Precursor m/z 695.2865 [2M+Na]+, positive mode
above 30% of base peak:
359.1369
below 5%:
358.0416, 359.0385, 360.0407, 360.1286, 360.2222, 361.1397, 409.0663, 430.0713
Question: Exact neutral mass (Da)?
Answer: 336.1474
Question: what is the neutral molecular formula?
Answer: C20H20N2O3
Question: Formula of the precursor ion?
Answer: C40H40N4NaO6+
Question: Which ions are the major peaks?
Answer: 359.1369 C20H20N2NaO3+
Question: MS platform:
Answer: Bruker timsTOF Pro 2
Question: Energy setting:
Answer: 40 eV
Question: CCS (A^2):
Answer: 245.1
